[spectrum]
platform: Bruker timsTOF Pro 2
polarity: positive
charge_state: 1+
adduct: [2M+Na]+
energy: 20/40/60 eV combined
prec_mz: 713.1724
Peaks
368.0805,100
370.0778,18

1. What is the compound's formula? C14H20ClN3O3S
2. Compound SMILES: CCS(=O)(=O)N(C)CC(=O)N1CCN(C)c2ccc(Cl)cc21
